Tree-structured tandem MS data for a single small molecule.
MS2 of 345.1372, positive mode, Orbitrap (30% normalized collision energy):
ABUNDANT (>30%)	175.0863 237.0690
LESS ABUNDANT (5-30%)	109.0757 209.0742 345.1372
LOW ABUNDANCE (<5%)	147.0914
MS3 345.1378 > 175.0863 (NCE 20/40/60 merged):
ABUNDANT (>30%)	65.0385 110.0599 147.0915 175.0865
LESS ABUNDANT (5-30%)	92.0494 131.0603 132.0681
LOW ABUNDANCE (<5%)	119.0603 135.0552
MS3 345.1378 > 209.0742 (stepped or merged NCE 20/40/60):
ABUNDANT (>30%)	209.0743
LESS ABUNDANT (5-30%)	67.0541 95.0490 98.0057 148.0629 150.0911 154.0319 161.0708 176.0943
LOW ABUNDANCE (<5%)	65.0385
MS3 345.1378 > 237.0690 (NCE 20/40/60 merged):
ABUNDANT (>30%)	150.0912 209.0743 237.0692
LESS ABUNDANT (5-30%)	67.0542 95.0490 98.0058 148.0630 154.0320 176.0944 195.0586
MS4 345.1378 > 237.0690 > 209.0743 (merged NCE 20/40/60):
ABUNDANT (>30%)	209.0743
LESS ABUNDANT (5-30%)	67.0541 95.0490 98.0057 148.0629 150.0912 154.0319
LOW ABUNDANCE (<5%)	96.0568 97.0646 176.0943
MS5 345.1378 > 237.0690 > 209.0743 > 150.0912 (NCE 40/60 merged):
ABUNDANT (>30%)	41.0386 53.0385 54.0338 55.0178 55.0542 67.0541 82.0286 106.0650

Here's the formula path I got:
C17H21N4O2S+ -(C7H10N2OS)-> C10H11N2O+
C17H21N4O2S+ -(C7H8N2O)-> C10H13N2OS+
C17H21N4O2S+ -(C6H8N2)-> C11H13N2O2S+ -(CO)-> C10H13N2OS+ -(CHNS)-> C9H12NO+
Q: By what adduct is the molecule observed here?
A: [M+H]+
Q: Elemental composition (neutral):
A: C17H20N4O2S
Q: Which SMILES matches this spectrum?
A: CC(C)c1cc(=O)n2c(n1)SCC2CC(=O)Nc1ncccc1C
